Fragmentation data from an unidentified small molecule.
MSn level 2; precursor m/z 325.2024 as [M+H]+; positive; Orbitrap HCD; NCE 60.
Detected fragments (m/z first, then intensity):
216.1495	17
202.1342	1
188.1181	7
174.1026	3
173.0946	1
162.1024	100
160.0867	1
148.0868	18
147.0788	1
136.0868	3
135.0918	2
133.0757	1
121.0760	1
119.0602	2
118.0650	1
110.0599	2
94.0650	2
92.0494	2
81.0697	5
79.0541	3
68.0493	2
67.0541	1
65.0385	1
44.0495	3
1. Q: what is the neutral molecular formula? C19H24N4O
2. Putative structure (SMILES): Cc1cccc(OCC2CCCN(c3cc(C4CC4)ncn3)C2)n1
